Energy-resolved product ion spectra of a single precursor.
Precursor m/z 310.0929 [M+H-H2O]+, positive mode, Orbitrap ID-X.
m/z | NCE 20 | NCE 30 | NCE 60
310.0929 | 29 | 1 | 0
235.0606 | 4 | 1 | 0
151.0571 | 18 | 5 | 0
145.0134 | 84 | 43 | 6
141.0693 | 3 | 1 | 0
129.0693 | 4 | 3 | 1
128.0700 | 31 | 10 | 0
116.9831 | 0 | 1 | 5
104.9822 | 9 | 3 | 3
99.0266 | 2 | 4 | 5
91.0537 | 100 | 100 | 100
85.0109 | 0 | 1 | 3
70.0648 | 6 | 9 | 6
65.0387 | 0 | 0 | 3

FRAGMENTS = 145.0134 C6H9S2+; 128.0700 C6H10NO2+; 91.0537 C7H7+
FORMULA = C15H21NO3S2
SMILES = c1ccc(COCC(=O)NCC2(O)CSCCSC2)cc1
